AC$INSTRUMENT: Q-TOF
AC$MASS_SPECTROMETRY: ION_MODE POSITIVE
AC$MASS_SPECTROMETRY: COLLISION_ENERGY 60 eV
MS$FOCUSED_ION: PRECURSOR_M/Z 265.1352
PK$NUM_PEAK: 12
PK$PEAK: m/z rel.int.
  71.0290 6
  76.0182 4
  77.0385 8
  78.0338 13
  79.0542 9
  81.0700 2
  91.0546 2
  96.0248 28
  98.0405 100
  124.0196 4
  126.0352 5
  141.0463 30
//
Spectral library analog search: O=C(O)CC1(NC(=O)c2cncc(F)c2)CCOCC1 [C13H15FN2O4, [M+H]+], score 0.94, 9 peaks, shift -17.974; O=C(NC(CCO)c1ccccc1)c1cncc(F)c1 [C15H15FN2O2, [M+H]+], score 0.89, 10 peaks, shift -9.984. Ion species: [M+H]+. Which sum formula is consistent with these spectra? C14H17FN2O2. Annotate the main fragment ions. 141.0463 C6H6FN2O+; 126.0352 C6H5FNO+; 98.0405 C5H5FN+; 96.0248 C5H3FN+; 79.0542 C6H7+; 78.0338 C5H4N+; 77.0385 C6H5+; 76.0182 C5H2N+. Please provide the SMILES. O=C(NC1C2CCC(C2)C1CO)c1cncc(F)c1.
